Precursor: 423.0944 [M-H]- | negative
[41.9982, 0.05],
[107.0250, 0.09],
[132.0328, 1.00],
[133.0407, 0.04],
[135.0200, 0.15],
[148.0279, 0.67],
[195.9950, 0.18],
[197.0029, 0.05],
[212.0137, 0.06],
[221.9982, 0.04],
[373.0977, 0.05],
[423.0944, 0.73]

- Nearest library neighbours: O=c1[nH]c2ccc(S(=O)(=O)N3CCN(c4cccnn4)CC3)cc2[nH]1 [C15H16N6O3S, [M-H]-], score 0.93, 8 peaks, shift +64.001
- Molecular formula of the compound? C18H18F2N4O4S
- Interpreted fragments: 373.0977 C17H17N4O4S-; 212.0137 C7H6N3O3S-; 197.0029 C7H5N2O3S-; 195.9950 C7H4N2O3S-; 132.0328 C7H4N2O-
- Diagnostic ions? 41.9982 = cyanate
- In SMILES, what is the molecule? O=c1[nH]c2ccc(S(=O)(=O)N3CCN(c4ccccc4OC(F)F)CC3)cc2[nH]1
- Which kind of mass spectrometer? Orbitrap ID-X
- CE: stepped or merged NCE 20/45/60
